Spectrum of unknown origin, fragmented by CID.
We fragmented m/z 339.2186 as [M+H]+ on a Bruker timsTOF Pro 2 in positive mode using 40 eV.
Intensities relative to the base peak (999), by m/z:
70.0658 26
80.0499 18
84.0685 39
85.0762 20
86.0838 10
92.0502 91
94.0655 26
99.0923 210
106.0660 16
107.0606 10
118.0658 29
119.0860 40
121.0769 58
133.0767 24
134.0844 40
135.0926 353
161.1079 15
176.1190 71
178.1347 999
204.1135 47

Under [M+H]+, neutral M equals 339.2186 - 1.0073 = 338.2113 Da.
25 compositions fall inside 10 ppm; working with C20H26N4O (+2.0 ppm; RDBE 10).
Identify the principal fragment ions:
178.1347 C10H16N3+, loss of C10H11NO
176.1190 C10H14N3+, loss of C10H13NO
135.0926 C8H11N2+, loss of C12H16N2O
99.0923 C5H11N2+, loss of C15H16N2O
92.0502 C6H6N+, loss of C14H21N3O
Spectrum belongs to N-[2-(3-methylphenyl)ethyl]-4-[(pyridin-2-yl)methyl]piperazine-1-carboxamide (C20H26N4O); structure given as Cc1cccc(CCNC(=O)N2CCN(Cc3ccccn3)CC2)c1.
